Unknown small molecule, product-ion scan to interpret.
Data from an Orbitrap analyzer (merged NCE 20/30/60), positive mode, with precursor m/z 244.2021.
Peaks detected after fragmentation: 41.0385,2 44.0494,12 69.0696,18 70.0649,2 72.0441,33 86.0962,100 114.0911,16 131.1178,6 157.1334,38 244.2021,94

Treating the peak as [M+H]+ leaves a neutral of 244.2021 - 1.0073 = 243.1948 Da.
Formula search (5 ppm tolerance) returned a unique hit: C12H25N3O2 [+0.6 ppm; RDBE 2].
Peak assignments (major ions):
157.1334 C8H17N2O+, loss of morpholine (C4H9NO)
114.0911 C6H12NO+, loss of C6H14N2O
86.0962 C5H12N+, loss of C7H14N2O2; leucine/isoleucine immonium
72.0441 C3H6NO+, loss of C9H20N2O
69.0696 C5H9+, loss of C7H17N3O2
Substructure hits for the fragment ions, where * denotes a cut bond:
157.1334 *CCNC(=O)C(N)C(C)CC
86.0962 *C(N)C(C)CC
72.0441 *CCNC(*)=O
69.0696 *C(*)C(C)CC
These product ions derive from CCC(C)C(N)C(=O)NCCN1CCOCC1, molecular formula C12H25N3O2.
